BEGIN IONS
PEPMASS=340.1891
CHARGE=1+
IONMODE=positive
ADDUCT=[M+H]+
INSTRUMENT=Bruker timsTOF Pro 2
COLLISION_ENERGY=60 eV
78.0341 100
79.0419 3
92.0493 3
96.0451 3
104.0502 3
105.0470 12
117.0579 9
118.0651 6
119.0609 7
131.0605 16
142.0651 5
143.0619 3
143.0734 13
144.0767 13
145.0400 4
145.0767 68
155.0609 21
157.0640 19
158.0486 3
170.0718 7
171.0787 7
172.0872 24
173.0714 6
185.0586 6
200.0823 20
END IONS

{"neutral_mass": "339.1808", "precursor_ion": "C17H22N7O+", "formula": "C17H21N7O", "smiles": "CCc1c(C(=O)NCc2nncn2C(C)C)cnn1-c1ccccn1"}
